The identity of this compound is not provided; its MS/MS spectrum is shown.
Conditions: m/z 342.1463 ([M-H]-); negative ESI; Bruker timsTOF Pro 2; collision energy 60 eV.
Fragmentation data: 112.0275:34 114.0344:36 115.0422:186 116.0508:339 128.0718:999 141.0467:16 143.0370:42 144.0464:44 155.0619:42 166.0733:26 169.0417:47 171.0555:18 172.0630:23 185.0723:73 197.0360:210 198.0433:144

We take [M-H]-, so the intact neutral weighs 342.1463 + 1.0073 = 343.1536 Da.
Candidates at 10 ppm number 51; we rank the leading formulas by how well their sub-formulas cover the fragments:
C18H21N3O4 +1.1 ppm, 100%
C16H18FN7O -6.1 ppm, 100%
C16H26NO5P -3.7 ppm, 99%
C17H24F2NO2P +6.7 ppm, 97%
C17H26ClNO4 -4.3 ppm, 92%
Tied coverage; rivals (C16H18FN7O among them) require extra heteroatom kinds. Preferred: C18H21N3O4, +1.1 ppm, RDBE 10.
Explained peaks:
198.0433 C11H6N2O2-, loss of C7H14NO2
197.0360 C11H5N2O2-, loss of C7H15NO2
185.0723 C11H9N2O-, loss of C7H11NO3
128.0718 C6H10NO2-, loss of C12H10N2O2
116.0508 C8H6N-, loss of C10H14N2O4
Substructure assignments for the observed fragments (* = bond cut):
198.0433 *C(=O)CN(*)C(=O)c1cccc(CC#N)c1
197.0360 *C(=O)CN(*)C(=O)c1cccc(CC#N)c1
185.0723 *CN(C)C(=O)c1cccc(CC#N)c1
128.0718 *N1CCC(C(=O)O)CC1
The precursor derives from 1-(2-{1-[3-(cyanomethyl)phenyl]-N-methylformamido}acetyl)piperidine-4-carboxylic acid (C18H21N3O4), SMILES CN(CC(=O)N1CCC(C(=O)O)CC1)C(=O)c1cccc(CC#N)c1.
